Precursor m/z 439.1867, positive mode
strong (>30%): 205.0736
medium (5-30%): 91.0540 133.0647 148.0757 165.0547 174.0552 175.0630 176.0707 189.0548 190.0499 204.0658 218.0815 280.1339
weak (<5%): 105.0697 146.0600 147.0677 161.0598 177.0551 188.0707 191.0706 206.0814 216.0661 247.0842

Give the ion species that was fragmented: [M+H]+. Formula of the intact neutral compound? C24H26N2O6. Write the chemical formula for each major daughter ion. 218.0815 C12H12NO3+; 205.0736 C11H11NO3+; 165.0547 C9H9O3+. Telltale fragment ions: 91.0540 = benzyl/tropylium. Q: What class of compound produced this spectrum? Organoheterocyclic compounds > Benzodioxoles. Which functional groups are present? amide, ketone, methoxy, benzene ring. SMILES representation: COc1cc(CC(=CNC(C)=O)N(CC(=O)Cc2ccccc2)C(C)=O)cc2c1OCO2. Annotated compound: Brasiliamide A. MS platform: Orbitrap ID-X. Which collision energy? NCE 60.
